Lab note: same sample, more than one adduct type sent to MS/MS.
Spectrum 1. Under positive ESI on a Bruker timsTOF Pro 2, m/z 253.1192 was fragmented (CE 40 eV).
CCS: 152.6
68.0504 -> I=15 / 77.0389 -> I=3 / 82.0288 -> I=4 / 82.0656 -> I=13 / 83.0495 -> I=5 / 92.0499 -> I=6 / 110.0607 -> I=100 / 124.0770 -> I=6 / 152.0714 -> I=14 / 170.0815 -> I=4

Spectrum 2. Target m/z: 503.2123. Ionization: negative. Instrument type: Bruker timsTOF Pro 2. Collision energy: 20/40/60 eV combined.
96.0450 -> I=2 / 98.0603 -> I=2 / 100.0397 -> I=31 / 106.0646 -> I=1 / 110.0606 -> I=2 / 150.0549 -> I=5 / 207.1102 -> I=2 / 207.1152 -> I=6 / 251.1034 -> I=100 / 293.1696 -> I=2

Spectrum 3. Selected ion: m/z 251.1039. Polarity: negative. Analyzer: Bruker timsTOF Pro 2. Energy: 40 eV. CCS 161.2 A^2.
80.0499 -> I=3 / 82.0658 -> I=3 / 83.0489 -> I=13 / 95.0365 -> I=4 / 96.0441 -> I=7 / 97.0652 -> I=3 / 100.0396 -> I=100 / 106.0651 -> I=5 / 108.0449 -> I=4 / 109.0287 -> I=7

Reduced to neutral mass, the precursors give 252.1119 from 253.1192 as [M+H]+, 252.1098 from 503.2123 as [2M-H]-, 252.1112 from 251.1039 as [M-H]-.
Write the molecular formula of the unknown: C12H16N2O4. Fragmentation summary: from the [M+H]+ precursor, 152.0714 C8H10NO2+, 124.0770 C7H10NO+, 110.0607 C6H8NO+, 82.0656 C5H8N+, 68.0504 C4H6N+. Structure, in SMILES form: Cc1noc(C)c1CCC(=O)NC1(C(=O)O)CC1.
